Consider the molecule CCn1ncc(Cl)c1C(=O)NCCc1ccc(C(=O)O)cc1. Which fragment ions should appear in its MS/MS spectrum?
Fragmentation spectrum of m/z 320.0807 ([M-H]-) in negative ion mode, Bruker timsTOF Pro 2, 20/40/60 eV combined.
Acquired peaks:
> 72.972 122
> 73.980 24
> 100.991 999
> 102.011 115
> 129.022 432
> 146.061 22
> 190.050 168
> 248.059 426
> 249.067 20
> 320.081 748
CCS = 196.2
